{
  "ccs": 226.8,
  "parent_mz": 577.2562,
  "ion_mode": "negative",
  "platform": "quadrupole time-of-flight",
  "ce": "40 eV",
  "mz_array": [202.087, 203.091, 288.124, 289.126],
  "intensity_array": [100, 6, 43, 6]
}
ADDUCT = [2M-H]-
FORMULA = C16H19NO4
FRAGMENTS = 288.124 C16H18NO4-, 202.087 C12H12NO2-
SMILES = CC(CN(C(=O)c1ccc2c(c1)CCO2)C1CC1)C(=O)O
